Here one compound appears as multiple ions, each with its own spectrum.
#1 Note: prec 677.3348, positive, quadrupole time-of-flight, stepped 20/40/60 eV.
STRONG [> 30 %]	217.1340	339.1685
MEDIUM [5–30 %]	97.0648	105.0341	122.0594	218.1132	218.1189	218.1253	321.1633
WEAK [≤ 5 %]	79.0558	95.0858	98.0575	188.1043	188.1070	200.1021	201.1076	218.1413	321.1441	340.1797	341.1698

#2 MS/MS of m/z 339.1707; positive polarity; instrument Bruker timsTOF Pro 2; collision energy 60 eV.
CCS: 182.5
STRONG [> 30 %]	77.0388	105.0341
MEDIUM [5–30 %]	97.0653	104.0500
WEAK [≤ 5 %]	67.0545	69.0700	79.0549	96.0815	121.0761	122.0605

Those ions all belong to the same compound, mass 338.1638 from 677.3348 as [2M+H]+; 338.1634 from 339.1707 as [M+H]+.
Anyone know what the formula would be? C20H22N2O3
Note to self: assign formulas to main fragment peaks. from the [2M+H]+ precursor, 339.1685 C20H23N2O3+, 218.1189 C13H16NO2+, 217.1340 C13H17N2O+, 105.0341 C7H5O+, 97.0648 C6H9O+
SMILES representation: O=C(NCC1(NC(=O)c2ccccc2)CCOCC1)c1ccccc1
Identified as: N-{4-[(phenylformamido)methyl]oxan-4-yl}benzamide
